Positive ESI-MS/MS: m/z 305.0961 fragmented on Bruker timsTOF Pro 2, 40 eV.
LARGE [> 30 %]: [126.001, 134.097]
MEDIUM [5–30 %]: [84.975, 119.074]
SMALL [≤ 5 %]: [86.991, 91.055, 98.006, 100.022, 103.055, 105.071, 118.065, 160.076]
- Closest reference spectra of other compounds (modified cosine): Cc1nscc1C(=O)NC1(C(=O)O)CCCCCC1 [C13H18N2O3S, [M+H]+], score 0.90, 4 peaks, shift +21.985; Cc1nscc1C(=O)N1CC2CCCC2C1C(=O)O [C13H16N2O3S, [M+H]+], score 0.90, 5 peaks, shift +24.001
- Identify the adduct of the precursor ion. [M+H]+
- neutral_monoisotopic_mass: 304.0882
- Molecular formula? C15H16N2O3S
- Main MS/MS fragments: 134.097 C9H12N+; 126.001 C5H4NOS+; 119.074 C8H9N+
- double_bond_equivalents: 9
- Any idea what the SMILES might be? Cc1nscc1C(=O)N(C)C(Cc1ccccc1)C(=O)O
- Common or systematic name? 2-[N-methyl-1-(3-methyl-1,2-thiazol-4-yl)formamido]-3-phenylpropanoic acid
